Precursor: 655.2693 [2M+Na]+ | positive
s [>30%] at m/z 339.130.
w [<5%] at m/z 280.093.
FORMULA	C15H19F3N2O2
INSTRUMENT	Bruker timsTOF Pro 2
COLLISION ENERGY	20/40/60 eV combined
CCS	234.8
